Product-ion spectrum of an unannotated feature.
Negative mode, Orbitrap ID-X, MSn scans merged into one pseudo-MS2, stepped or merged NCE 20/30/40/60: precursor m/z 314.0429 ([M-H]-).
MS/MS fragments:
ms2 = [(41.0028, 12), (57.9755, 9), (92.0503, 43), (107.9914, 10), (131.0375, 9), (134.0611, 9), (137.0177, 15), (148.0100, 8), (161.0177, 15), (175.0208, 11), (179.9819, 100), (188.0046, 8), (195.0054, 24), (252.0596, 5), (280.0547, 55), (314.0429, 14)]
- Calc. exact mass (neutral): 315.0500
- Determine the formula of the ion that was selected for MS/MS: C15H12N3OS2-
- Label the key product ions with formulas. 195.0054 C8H7N2S2-; 179.9819 C7H4N2S2-; 148.0100 C7H4N2S-; 137.0177 C6H5N2S-; 134.0611 C8H8NO-; 92.0503 C6H6N-; 57.9755 CNS-; 41.0028 C2HO-
- Label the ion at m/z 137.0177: C6H5N2S-
- Neutral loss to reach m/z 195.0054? C7H5NO
- What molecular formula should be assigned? C15H13N3OS2
- How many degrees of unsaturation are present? 11
- What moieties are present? amide, thioether, benzene ring
- Resolved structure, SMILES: O=C(CSCc1ccc2nsnc2c1)Nc1ccccc1
- What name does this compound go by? 2-[(2,1,3-benzothiadiazol-5-ylmethyl)sulfanyl]-N-phenylacetamide
